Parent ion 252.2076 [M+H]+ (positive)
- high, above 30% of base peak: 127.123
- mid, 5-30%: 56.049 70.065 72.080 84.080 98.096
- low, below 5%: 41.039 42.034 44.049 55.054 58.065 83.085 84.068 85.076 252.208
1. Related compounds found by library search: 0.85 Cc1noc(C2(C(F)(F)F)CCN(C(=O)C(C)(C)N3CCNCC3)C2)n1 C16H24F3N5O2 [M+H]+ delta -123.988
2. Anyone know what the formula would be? C14H25N3O
3. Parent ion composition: C14H26N3O+
4. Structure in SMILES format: C1CN(C(=O)NC2CCCCC2)CCN1C1CC1
5. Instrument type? Orbitrap ID-X
6. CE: merged NCE 15/20/60
